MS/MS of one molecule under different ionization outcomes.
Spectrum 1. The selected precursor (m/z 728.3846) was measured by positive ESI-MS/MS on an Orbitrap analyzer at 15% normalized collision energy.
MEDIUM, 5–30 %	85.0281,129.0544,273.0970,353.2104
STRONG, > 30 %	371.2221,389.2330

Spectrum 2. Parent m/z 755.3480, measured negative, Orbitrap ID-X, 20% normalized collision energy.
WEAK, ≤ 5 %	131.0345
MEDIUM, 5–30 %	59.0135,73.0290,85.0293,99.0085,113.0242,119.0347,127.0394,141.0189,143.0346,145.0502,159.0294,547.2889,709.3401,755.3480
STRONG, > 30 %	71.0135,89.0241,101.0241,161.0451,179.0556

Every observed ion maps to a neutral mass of 710.3508 from 728.3846 as [M+NH4]+; 710.3498 from 755.3480 as [M+HCOO]-.
{"formula": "C36H54O14", "fragments": "from the [M+NH4]+ precursor, 389.2330 C23H33O5+; 371.2221 C23H31O4+; 353.2104 C23H29O3+; 129.0544 C6H9O3+; 85.0281 C4H5O2+", "class": "Steroids and steroid derivatives / Steroid lactones", "name": "Boivinide A", "smiles": "COC1C(O)C(OC2CCC3(C=O)C(CCC4C3CCC3(C)C(C5=CC(=O)OC5)CCC43O)C2)OC(C)C1OC1OC(CO)C(O)C(O)C1O"}
